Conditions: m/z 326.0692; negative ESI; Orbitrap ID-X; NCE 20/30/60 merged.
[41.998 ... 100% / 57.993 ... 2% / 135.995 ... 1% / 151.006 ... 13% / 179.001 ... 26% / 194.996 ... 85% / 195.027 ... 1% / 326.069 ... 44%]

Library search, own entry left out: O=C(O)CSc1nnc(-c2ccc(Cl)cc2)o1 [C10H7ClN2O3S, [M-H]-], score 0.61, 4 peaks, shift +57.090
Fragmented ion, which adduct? [M-H]-
Neutral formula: C17H14ClN3O2
Can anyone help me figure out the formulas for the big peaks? 41.998 CNO-
Are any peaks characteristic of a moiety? 41.998 = cyanate
Structural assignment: Cc1ccc(-c2nonc2NC(=O)c2cccc(Cl)c2)cc1C
